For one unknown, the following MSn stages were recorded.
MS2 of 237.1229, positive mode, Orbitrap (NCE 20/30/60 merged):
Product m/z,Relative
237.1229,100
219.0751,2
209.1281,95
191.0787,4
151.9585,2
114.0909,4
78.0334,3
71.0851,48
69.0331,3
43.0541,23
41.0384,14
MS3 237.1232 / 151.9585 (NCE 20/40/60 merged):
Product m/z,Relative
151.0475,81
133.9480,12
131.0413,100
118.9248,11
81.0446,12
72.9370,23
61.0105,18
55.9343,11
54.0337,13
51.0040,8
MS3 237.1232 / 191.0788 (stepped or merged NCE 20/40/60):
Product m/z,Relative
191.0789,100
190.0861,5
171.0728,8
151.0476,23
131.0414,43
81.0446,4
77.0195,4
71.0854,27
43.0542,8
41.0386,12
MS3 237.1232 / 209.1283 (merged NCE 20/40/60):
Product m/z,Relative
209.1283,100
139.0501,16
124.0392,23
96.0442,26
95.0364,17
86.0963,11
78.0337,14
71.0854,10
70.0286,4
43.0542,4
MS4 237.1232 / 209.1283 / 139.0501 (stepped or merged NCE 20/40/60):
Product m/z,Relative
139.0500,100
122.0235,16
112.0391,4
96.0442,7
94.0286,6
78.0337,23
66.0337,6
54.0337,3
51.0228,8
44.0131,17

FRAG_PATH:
C12H17N2O3+, minus CO gives C11H17N2O2+, minus C5H10 gives C6H7N2O2+
Ion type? [M+H]+. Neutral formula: C12H16N2O3. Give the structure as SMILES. CC(C)(C)CNC(=O)c1ccc(C(=O)O)nc1.
